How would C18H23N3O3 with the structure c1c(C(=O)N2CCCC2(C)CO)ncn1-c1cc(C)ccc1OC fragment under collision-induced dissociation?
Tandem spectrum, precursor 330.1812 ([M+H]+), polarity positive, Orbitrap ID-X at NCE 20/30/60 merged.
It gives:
**above 30% of base peak** 98.096 [C6H12N+] 218.069 233.092
**5-30%** 144.068 [C9H8N2+] 172.063 [C10H8N2O+] 200.058 [C11H8N2O2+] 215.082 [C12H11N2O2+] 312.171 [C18H22N3O2+] 330.181 [C18H24N3O3+]
**below 5%** 70.065 [C4H8N+] 143.060 [C9H7N2+] 244.108 [C13H14N3O2+]
